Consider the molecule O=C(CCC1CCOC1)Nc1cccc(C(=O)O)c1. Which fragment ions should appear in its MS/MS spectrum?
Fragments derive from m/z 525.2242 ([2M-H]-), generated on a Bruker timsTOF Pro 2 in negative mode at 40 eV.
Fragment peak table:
dominant (30-100%): 218.1197 [C13H16NO2-]; 262.1090 [C14H16NO4-]
intermediate (5-30%): 188.1097 [C12H14NO-]
minor (0-5%): 92.0505 [C6H6N-]; 125.0600 [C7H9O2-]
